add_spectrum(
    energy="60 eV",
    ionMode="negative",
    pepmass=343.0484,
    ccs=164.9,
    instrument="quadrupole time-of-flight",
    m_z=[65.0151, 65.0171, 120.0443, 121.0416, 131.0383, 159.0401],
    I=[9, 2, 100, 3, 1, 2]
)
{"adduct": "[M-H]-", "formula": "C13H11F3N4O2S", "precursor_ion": "C13H10F3N4O2S-", "smiles": "O=S(=O)(Cc1ccccc1C(F)(F)F)Nc1[nH]nc(C)c1C#N"}
